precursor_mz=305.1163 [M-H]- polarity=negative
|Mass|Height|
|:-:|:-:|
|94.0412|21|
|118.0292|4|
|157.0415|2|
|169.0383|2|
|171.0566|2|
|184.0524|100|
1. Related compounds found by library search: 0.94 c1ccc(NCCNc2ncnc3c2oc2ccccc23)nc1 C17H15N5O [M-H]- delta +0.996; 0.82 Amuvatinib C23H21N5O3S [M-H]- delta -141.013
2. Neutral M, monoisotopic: 306.1229
3. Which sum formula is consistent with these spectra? C16H14N6O
4. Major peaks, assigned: 184.0524 C10H6N3O-; 94.0412 C4H4N3-
5. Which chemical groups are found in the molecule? benzene ring, furan, pyrimidine
6. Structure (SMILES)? c1ccc2c(c1)oc1c(NCCNc3cnccn3)ncnc12
7. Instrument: Bruker timsTOF Pro 2
8. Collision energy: 40 eV
9. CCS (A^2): 174.8
